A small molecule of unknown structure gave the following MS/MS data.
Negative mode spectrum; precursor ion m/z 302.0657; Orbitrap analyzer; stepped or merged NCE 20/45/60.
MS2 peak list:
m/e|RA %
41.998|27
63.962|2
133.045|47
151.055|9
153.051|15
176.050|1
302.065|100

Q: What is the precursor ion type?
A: [M-H]-
Q: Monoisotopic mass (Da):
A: 303.0741
Q: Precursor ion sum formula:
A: C13H14F2NO3S-
Q: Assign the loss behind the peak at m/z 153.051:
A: C4H7NO3S
Q: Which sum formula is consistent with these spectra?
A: C13H15F2NO3S
Q: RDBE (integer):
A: 6
Q: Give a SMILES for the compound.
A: CCCS(=O)(=O)NC(=O)c1cc(C2CC2)c(F)cc1F
